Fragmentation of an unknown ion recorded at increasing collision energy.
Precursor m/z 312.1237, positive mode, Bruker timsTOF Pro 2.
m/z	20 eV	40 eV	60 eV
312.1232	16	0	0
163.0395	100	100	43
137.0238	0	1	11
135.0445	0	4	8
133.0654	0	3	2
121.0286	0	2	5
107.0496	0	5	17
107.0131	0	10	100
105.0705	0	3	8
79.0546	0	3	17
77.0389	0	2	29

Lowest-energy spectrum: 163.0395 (C9H7O3+) on top. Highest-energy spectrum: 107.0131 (C6H3O2+) on top.
So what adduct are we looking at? [M+H]+. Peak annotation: 163.0395 C9H7O3+, 137.0238 C7H5O3+, 107.0496 C7H7O+, 107.0131 C6H3O2+, 79.0546 C6H7+, 77.0389 C6H5+. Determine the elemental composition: C18H17NO4. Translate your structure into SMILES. O=C(NCC1Cc2ccccc2O1)c1cccc2c1OCCO2.
